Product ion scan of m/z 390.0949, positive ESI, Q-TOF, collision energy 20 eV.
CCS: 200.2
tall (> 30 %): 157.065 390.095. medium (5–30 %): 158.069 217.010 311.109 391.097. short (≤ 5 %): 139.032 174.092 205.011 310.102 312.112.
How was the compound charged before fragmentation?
[M+H]+
Formula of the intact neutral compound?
C18H19N3O3S2
Proposed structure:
n1c(NS(C)(=O)=O)sc2c1CCN(C(=O)c1ccc3c(c1)CCC=C3)C2
